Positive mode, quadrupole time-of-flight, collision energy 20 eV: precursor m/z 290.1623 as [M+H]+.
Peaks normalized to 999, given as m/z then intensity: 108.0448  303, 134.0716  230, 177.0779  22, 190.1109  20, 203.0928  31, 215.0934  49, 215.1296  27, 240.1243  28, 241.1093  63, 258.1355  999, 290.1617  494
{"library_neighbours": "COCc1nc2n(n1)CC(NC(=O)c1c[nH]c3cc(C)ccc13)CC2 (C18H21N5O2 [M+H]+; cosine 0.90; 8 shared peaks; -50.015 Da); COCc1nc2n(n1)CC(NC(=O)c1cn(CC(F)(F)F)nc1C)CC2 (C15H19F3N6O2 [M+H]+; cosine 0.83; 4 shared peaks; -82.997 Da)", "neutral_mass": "289.1539", "candidate_formulas": "C12H24N3O3P (-1.7 ppm), C14H19N5O2 (+4.0 ppm), C11H23N5O2S (-7.7 ppm), C9H19F4N5O (+8.5 ppm), C11H20F5N3 (-9.4 ppm); 15 CHNOPSFCl formulas within 10 ppm", "formula": "C14H19N5O2", "precursor_ion": "C14H20N5O2+", "smiles": "COCc1nc2n(n1)CC(NC(=O)c1ccn(C)c1)CC2"}
